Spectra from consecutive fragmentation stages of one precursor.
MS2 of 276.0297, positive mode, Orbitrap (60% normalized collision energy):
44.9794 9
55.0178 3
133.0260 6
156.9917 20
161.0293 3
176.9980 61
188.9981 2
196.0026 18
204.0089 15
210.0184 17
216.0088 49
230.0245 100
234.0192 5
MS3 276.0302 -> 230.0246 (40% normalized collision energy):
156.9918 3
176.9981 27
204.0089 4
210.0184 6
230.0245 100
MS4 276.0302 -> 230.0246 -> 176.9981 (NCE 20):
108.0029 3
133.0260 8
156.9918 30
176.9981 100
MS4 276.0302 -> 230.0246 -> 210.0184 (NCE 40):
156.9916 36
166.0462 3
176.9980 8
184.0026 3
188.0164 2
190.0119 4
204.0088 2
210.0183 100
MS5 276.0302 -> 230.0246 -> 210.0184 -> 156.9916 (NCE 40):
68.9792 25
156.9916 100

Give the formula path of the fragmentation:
C11H9F3NO2S+ -(CH2O2)-> C10H7F3NS+ -(C3H3N)-> C7H4F3S+
C11H9F3NO2S+ -(CH2O2)-> C10H7F3NS+ -(FH)-> C10H6F2NS+ -(C3H3N)-> C7H3F2S+
{"adduct": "[M+H]+", "formula": "C11H8F3NO2S", "smiles": "O=C(O)CCc1nc2cc(C(F)(F)F)ccc2s1"}
